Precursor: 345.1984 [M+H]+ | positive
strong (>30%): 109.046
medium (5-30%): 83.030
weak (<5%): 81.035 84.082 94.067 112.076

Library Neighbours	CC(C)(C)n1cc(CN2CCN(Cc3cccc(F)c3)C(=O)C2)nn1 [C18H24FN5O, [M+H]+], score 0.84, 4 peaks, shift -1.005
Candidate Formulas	C18H30FO3P (-1.6 ppm), C20H25FN2O2 (+3.2 ppm), C12H29FN4O4S (+5.1 ppm), C15H28N4O3S (+8.5 ppm); 39 CHNOPSFCl formulas within 10 ppm
Formula	C20H25FN2O2
Fragments	109.046 C7H6F+
Diagnostic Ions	109.046 = fluorobenzyl, 84.082 = tetrahydropyridinium (piperidine type)
Smiles	CCC(c1ccc(F)cc1)N1CCC(C(=O)NCc2ccco2)CC1
Name	1-[1-(4-fluorophenyl)propyl]-N-[(furan-2-yl)methyl]piperidine-4-carboxamide
Instrument	Bruker timsTOF Pro 2
Collision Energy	60 eV
Ccs	184.5
